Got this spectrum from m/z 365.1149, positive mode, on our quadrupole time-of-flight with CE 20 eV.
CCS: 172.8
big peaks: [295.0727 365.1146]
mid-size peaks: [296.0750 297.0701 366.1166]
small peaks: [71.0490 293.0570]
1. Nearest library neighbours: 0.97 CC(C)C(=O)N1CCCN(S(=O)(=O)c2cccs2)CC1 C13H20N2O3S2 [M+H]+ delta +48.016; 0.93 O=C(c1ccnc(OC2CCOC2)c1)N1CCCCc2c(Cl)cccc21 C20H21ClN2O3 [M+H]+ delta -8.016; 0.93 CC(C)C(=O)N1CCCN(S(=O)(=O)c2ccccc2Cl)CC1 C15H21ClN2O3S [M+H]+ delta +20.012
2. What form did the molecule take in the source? [M+H]+
3. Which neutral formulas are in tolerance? C15H19F3N2O3S (+2.1 ppm), C12H26ClFN2O3S2 (+5.2 ppm), C10H18ClFN10S (-9.0 ppm); 129 CHNOPSFCl formulas within 10 ppm
4. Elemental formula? C15H19F3N2O3S
5. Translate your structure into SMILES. CC(C)C(=O)N1CCN(S(=O)(=O)c2ccccc2C(F)(F)F)CC1
